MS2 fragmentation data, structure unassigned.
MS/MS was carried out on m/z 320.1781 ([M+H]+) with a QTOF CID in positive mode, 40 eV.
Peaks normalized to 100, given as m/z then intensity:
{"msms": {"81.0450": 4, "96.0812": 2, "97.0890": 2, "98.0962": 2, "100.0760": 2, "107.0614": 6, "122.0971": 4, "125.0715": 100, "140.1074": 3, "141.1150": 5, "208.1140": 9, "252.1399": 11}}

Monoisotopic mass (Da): 319.1696
Proposed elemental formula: C17H22FN3O2
Molecular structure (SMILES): OC(CN1CCC(Oc2ccc(F)cc2)CC1)Cn1cccn1
